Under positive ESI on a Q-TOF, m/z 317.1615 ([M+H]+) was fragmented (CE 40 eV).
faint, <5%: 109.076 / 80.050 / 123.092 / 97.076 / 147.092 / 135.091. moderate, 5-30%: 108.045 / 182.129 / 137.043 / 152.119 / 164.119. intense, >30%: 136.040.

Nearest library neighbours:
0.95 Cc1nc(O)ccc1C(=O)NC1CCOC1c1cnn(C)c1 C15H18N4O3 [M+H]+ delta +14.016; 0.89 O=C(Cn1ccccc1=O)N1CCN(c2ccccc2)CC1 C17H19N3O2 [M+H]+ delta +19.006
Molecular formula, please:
C16H20N4O3
Name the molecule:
N-[(2R,3S)-2-(1,3-dimethyl-1H-pyrazol-4-yl)oxolan-3-yl]-6-hydroxy-2-methylpyridine-3-carboxamide
Proposed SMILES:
C1COC(c2cn(C)nc2C)C1NC(=O)c1ccc(O)nc1C
